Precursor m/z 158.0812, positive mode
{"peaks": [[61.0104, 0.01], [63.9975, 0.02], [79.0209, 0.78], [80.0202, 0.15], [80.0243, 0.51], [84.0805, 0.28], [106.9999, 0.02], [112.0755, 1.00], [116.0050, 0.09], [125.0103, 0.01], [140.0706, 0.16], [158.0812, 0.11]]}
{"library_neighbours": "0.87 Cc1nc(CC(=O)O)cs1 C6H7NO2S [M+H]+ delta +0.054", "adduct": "[M+H]+", "neutral_mass": "157.0739", "formula": "C7H11NO3", "neutral_losses": "H2O (water) to 140.0706, CH2O2 (formic acid (or H2O + CO)) to 112.0755", "diagnostic_ions": "84.0805 = tetrahydropyridinium (piperidine type)", "rdbe": "3", "smiles": "O=C(O)CN1CCCCC1=O", "name": "(2-oxopiperidin-1-yl)acetic acid", "instrument": "Orbitrap ID-X", "collision_energy": "20% (normalized)"}
